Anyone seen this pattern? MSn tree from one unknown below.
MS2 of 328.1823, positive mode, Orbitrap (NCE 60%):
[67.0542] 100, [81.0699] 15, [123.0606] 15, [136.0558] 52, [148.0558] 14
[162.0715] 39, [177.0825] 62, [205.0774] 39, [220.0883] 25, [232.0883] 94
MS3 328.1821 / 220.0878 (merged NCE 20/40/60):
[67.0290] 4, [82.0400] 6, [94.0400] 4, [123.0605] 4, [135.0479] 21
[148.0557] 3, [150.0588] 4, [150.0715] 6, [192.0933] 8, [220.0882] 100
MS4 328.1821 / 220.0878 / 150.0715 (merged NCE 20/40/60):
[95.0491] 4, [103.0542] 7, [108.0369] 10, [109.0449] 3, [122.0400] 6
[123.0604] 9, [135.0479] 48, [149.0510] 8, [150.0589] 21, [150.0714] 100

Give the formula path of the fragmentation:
C19H23FN3O+, minus C8H12 gives C11H11FN3O+
adduct: [M+H]+
formula: C19H22FN3O
name: 3-{[2-(cyclohex-1-en-1-yl)ethyl]amino}-1-(3-fluoro-4-methylphenyl)-1,2-dihydropyrazin-2-one
smiles: Cc1ccc(-n2ccnc(NCCC3=CCCCC3)c2=O)cc1F
